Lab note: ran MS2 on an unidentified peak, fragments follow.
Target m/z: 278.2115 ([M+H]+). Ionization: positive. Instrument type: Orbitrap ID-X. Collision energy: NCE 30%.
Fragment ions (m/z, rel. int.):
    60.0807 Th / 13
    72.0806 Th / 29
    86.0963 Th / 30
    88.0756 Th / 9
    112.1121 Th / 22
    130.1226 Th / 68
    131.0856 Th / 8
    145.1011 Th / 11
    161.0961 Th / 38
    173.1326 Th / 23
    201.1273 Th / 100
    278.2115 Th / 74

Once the [M+H]+ adduct is accounted for, M = 278.2115 - 1.0073 = 277.2042 Da.
Mass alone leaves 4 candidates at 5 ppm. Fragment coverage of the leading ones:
C17H27NO2 +0.2 ppm, 72%
C10H27N7S -2.3 ppm, 27%
C12H28ClN5 +3.2 ppm, 27%
C14H28FNO3 -4.0 ppm, 49%
Note: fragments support C17H27NO2 best. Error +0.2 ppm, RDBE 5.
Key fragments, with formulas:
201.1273 C14H17O+, loss of C3H11NO
173.1326 C13H17+, loss of C4H11NO2
161.0961 C11H13O+, loss of C6H15NO
145.1011 C11H13+, loss of C6H15NO2
130.1226 C7H16NO+, loss of C10H12O
112.1121 C7H14N+, loss of C10H14O2
86.0963 C5H12N+, loss of C12H16O2
72.0806 C4H10N+, loss of C13H18O2
60.0807 C3H10N+, loss of C14H18O2
Portions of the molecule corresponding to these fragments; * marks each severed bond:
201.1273 *C(C)C(*)COc1ccc(C)c2c1CCC2
161.0961 *COc1ccc(C)c2c1CCC2
130.1226 *CC(O)C(C)NC(C)C
112.1121 *CC(*)C(C)NC(C)C
Identified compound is Zenidolol; C17H27NO2; Cc1ccc(OCC(O)C(C)NC(C)C)c2c1CCC2
